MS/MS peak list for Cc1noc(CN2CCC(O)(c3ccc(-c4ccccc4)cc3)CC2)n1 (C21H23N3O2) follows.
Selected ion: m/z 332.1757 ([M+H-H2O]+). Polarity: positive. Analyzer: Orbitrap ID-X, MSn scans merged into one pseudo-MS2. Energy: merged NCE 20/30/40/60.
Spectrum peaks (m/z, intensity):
42.0338 | 30.0 C2H4N+; 57.0446 | 2.1 C2H5N2+; 69.0445 | 7.2 C3H5N2+; 91.0540 | 3.7 C7H7+; 126.0659 | 100.0 C5H8N3O+; 165.0457 | 2.4; 204.0934 | 3.2 C16H12+; 219.1169 | 5.4 C17H15+; 248.1436 | 26.1 C18H18N+
